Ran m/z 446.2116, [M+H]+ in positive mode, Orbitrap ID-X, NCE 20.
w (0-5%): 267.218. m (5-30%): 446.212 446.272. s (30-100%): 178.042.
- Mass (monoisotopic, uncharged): 445.2035
- Deduce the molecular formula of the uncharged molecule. C23H31N3O4S
- Which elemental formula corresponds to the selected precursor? C23H32N3O4S+
